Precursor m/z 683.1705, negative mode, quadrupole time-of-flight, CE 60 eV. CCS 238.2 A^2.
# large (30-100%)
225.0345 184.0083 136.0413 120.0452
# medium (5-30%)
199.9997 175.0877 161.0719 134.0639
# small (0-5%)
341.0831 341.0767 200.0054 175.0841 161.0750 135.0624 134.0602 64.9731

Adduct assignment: [2M-H]-
Neutral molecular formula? C14H18N2O6S
Rings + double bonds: 7
Functional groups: carboxylic acid; amide; sulfonamide; benzene ring; morpholine
Candidate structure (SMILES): CC1(C)CN(S(=O)(=O)c2ccc(C(N)=O)cc2)C(C(=O)O)CO1
Identify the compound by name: 4-(4-carbamoylbenzenesulfonyl)-6,6-dimethylmorpholine-3-carboxylic acid
